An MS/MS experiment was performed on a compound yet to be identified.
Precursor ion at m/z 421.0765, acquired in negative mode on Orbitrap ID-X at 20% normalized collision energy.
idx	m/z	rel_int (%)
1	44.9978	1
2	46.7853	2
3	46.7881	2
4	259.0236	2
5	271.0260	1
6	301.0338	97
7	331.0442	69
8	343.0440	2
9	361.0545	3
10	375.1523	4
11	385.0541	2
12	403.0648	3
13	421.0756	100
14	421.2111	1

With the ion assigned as [M-H]-, the free molecule has mass 421.0765 + 1.0073 = 422.0838.
139 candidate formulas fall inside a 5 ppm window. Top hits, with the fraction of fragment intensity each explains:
C15H16FN8O2PS -0.2 ppm, 96%
C13H19N4O10P -0.2 ppm, 95%
C13H19FN6O5S2 -1.1 ppm, 96%
C19H18O11 -2.7 ppm, 95%
Result: C19H18O11 (-2.7 ppm, RDBE 11). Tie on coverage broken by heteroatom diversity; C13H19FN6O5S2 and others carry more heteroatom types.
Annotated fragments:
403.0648 C19H15O10-, loss of water (H2O)
361.0545 C17H13O9-, loss of C2H4O2
331.0442 C16H11O8-, loss of C3H6O3
301.0338 C15H9O7-, loss of C4H8O4
Explained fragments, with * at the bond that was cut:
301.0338 *C(O)C(*)c1c(O)cc(O)c2c(=O)c3cc(O)c(O)cc3oc12
To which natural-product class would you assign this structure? Shikimates and Phenylpropanoids / Xanthones / Plant xanthones
Which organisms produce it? Iris domestica, Mangifera indica and others
So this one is Isomangiferin, C19H18O11, with SMILES C1(O)C(CO)OC(c2c(O)cc(O)c3c(=O)c4cc(O)c(O)cc4oc23)C(O)C1O.
